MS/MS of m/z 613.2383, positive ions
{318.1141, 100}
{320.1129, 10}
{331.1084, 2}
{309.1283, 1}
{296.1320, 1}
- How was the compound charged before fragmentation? [2M+Na]+
- What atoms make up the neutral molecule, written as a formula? C15H21NO3S
- MS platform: Bruker timsTOF Pro 2
- Energy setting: 20/40/60 eV combined
- CCS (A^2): 234.3
